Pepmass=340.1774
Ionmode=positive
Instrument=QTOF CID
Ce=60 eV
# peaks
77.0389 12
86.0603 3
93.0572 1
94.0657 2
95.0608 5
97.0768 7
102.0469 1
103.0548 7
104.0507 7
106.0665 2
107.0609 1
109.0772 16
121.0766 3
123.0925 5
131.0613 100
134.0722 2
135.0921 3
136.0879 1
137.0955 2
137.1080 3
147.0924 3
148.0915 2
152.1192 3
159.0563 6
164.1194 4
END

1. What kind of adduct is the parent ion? [M+H]+
2. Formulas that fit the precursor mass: C18H21N5O2 (+1.8 ppm), C10H26ClN9S (-5.7 ppm), C17H25NO6 (+5.7 ppm), C13H27FN3O4P (-6.5 ppm); 33 CHNOPSFCl formulas within 10 ppm
3. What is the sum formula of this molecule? C18H21N5O2
4. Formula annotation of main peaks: 159.0563 C9H7N2O+, 131.0613 C8H7N2+, 123.0925 C7H11N2+, 109.0772 C6H9N2+, 104.0507 C7H6N+, 97.0768 C5H9N2+, 95.0608 C5H7N2+, 77.0389 C6H5+
5. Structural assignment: Cc1c(C2OCCC2NC(=O)Cc2ccc3cn[nH]c3c2)cnn1C
